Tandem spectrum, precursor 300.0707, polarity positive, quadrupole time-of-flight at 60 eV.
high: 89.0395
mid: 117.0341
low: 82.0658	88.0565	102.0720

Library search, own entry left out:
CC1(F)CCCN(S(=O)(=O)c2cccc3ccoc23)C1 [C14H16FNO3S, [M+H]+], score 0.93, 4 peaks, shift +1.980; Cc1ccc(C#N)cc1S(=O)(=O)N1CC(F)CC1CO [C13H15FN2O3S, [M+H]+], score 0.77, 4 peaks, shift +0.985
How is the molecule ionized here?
[M+H]+
Monoisotopic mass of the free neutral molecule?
299.0628
Formula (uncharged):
C13H14FNO4S
Any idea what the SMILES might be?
O=S(=O)(c1cccc2ccoc12)N1CC(F)CC1CO
Name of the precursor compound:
[1-(1-benzofuran-7-sulfonyl)-4-fluoropyrrolidin-2-yl]methanol
